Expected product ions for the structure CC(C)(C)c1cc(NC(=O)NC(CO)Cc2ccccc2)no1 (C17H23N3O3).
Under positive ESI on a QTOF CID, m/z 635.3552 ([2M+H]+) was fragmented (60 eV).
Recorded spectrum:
91.0550 164
113.1094 68
117.0696 126
134.0971 114
141.1024 999
152.1060 81
167.0842 296
184.1078 203
189.1025 49
196.1063 45
216.1176 37
300.1689 52
Collision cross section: 258.5
